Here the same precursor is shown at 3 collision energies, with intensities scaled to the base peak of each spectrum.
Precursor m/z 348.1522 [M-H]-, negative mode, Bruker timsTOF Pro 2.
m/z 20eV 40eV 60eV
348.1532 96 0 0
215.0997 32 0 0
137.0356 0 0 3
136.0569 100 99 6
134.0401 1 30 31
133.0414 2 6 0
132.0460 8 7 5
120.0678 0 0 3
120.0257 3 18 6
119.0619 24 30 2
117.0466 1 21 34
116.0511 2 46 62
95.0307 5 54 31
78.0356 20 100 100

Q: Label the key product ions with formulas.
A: 215.0997 C13H12FN2-; 136.0569 C8H7FN-; 134.0401 C8H5FN-; 119.0619 C7H7N2-; 116.0511 C8H6N-; 95.0307 C6H4F-
Q: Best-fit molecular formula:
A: C21H20FN3O
Q: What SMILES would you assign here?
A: Cc1ccccc1NC(=O)N(C)C(c1ccc(F)cc1)c1cccnc1
Q: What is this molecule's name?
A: 3-[(4-fluorophenyl)(pyridin-3-yl)methyl]-3-methyl-1-(2-methylphenyl)urea
